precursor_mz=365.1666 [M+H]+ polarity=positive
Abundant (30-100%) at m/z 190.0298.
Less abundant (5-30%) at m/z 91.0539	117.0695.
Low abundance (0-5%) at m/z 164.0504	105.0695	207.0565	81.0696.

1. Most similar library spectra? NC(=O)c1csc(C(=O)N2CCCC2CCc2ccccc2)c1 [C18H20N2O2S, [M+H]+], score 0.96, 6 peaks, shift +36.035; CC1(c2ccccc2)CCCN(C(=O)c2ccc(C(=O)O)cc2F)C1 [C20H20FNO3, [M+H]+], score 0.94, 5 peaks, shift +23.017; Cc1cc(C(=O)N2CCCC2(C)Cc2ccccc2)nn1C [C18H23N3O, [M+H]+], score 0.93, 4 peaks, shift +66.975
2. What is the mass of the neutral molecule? 364.1587
3. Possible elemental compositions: C22H21FN2O2 (+1.7 ppm), C10H24F3N6O3P (-1.7 ppm), C20H26FO3P (-2.8 ppm), C13H28Cl2F2N4O (-4.1 ppm); 38 CHNOPSFCl formulas within 5 ppm
4. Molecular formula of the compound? C22H21FN2O2
5. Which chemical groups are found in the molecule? amide, benzene ring, pyridine, pyrrolidine, aryl fluoride
6. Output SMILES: CC1C(Cc2ccccc2)CCN1C(=O)c1cc(F)c2[nH]c(=O)ccc2c1
7. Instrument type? Orbitrap ID-X
8. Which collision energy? NCE 45%
